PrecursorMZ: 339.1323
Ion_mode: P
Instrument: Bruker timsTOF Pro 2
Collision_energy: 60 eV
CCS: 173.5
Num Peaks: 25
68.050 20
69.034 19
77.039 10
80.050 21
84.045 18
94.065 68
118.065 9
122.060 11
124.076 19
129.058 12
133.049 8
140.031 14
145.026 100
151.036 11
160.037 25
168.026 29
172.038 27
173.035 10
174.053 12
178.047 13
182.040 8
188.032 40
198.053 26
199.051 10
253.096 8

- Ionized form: [M+H]+
- From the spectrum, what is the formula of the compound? C17H17F3N2O2
- Putative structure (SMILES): CCN(C(=O)c1oc(C2CC2)nc1C)c1ccc(C(F)(F)F)cc1
- Identity: 2-cyclopropyl-N-ethyl-4-methyl-N-[4-(trifluoromethyl)phenyl]-1,3-oxazole-5-carboxamide
